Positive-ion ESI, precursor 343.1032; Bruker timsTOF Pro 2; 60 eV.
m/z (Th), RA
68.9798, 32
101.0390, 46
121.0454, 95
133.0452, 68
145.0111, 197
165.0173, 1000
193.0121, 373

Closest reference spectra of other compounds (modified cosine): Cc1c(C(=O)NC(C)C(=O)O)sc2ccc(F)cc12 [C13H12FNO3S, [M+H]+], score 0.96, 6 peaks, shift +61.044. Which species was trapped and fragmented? [M+H]+. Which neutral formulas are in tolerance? C17H15FN4OS (+2.5 ppm), C10H23N4O3PS2 (+2.9 ppm), C13H17F3O7 (+9.6 ppm); 88 CHNOPSFCl formulas within 10 ppm. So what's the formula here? C17H15FN4OS. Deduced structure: c1c(F)ccc2sc(C(=O)Nc3cc(C)nn3CCC#N)c(C)c12.
